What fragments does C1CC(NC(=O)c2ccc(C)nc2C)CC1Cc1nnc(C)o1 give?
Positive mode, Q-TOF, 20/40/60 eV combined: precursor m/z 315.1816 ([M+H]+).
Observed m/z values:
STRONG (over 30%): m/z 106.0659 [C7H8N+]; 134.0608 [C8H8NO+]; 315.1824 [C17H23N4O2+]
MEDIUM (5 to 30%): m/z 77.0395 [C6H5+]; 79.0551 [C6H7+]
WEAK (up to 5%): m/z 165.1031 [C9H13N2O+]
